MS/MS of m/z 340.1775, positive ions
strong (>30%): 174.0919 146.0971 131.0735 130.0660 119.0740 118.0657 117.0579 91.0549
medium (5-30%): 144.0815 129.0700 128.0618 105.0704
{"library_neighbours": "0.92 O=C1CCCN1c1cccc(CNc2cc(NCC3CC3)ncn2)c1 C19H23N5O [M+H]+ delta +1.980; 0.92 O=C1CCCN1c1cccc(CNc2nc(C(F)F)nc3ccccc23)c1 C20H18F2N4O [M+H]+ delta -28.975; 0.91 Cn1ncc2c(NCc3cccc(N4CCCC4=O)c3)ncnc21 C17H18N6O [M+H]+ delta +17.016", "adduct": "[M+H]+", "neutral_mass": "339.1695", "candidate_formulas": "C18H21N5O2 (+2.1 ppm), C16H26N3O3P (-2.8 ppm), C11H26FN7S2 (+8.0 ppm); 33 CHNOPSFCl formulas within 10 ppm", "formula": "C18H21N5O2", "fragments": "174.0919 C11H12NO+, 146.0971 C10H12N+, 131.0735 C9H9N+, 130.0660 C9H8N+, 119.0740 C8H9N+, 118.0657 C8H8N+, 117.0579 C8H7N+, 91.0549 C7H7+", "smiles": "CNc1nc(C)cc(C(=O)NCc2cccc(N3CCCC3=O)c2)n1", "instrument": "Bruker timsTOF Pro 2", "collision_energy": "60 eV", "ccs": "180.2"}
